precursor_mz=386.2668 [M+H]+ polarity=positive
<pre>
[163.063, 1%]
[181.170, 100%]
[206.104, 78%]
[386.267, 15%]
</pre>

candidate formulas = C20H31N7O (+1.3 ppm), C12H35N9O3S (+3.0 ppm), C19H36ClN5O (-3.4 ppm), C20H36FN3OS (+8.3 ppm), C21H36FNO4 (-8.6 ppm); 28 CHNOPSFCl formulas within 10 ppm
formula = C20H31N7O
name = 4-{bicyclo[2.2.1]heptan-2-yl}-N-[2-(piperazin-1-yl)pyrimidin-5-yl]piperazine-1-carboxamide
smiles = O=C(Nc1cnc(N2CCNCC2)nc1)N1CCN(C2CC3CCC2C3)CC1
instrument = Bruker timsTOF Pro 2
collision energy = 20 eV
ccs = 203.2
